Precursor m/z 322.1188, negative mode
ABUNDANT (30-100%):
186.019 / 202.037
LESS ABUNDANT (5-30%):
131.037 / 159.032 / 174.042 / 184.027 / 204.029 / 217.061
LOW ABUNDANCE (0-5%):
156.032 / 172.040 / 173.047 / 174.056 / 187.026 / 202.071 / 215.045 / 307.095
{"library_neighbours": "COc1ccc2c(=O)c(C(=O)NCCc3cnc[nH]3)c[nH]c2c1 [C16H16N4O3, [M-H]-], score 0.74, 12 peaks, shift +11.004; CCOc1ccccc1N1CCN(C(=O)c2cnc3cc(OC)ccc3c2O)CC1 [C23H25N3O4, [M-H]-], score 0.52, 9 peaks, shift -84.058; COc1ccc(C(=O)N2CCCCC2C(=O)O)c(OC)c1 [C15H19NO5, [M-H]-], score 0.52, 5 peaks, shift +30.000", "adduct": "[M-H]-", "candidate_formulas": "C14H21F3NO2P (-0.4 ppm), C16H19F2N3S (-2.2 ppm), C18H17N3O3 (-2.8 ppm), C10H19ClFN7O2 (-3.7 ppm); 22 CHNOPSFCl formulas within 5 ppm", "formula": "C18H17N3O3", "precursor_ion": "C18H16N3O3-", "rdbe": "12", "smiles": "[nH]1cc(C(=O)NCCc2ccccn2)c(=O)c2ccc(OC)cc12", "instrument": "Orbitrap ID-X", "collision_energy": "NCE 60%"}
